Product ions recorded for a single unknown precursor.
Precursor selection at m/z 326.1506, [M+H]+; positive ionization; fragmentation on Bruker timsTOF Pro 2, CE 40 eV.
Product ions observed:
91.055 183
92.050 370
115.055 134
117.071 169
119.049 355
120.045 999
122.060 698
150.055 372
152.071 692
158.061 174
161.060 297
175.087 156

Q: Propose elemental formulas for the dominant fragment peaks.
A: 158.061 C10H8NO+, 152.071 C8H10NO2+, 150.055 C8H8NO2+, 122.060 C7H8NO+, 120.045 C7H6NO+, 119.049 C8H7O+, 92.050 C6H6N+, 91.055 C7H7+
Q: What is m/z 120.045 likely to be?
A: C7H6NO+
Q: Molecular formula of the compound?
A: C18H19N3O3
Q: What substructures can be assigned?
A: amide; methoxy; benzene ring; pyridine
Q: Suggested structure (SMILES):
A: COCc1cncc(C(=O)N2CCc3c(cccc3C(N)=O)C2)c1
